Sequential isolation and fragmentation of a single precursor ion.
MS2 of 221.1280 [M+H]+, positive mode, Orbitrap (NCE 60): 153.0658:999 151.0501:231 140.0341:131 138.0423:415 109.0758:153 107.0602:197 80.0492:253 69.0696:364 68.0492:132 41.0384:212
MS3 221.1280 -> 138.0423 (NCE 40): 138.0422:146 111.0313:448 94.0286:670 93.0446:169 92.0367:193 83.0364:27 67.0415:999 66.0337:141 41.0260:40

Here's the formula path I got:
C12H17N2O2+ -(C6H11)-> C6H6N2O2+
Q: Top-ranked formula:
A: C12H16N2O2
Q: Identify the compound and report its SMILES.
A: CN(c1cc(C(=O)O)ccn1)C1CCCC1
